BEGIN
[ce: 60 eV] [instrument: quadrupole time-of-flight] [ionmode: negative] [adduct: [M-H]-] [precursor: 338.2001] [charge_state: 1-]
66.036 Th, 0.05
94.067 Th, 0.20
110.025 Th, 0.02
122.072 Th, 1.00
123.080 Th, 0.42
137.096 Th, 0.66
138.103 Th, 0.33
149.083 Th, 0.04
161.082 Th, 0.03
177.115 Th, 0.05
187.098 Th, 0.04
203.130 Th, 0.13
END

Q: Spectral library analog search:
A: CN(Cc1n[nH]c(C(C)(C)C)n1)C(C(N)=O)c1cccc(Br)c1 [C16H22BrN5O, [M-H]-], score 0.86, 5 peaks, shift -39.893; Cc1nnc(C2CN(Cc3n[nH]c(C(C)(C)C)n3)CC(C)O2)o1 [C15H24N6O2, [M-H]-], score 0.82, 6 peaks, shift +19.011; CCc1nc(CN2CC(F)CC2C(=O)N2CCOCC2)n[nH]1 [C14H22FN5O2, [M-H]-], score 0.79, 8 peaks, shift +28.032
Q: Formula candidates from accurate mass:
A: C16H26FN5O2 (+1.0 ppm), C19H25N5O (+4.3 ppm), C16H35ClNO2P (-5.9 ppm); 21 CHNOPSFCl formulas within 10 ppm
Q: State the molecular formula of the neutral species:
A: C16H26FN5O2
Q: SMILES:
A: CC(C)(C)c1nc(CN2CC(F)CC2C(=O)N2CCOCC2)n[nH]1
Q: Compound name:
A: 4-[(2S,4R)-1-[(5-tert-butyl-1H-1,2,4-triazol-3-yl)methyl]-4-fluoropyrrolidine-2-carbonyl]morpholine
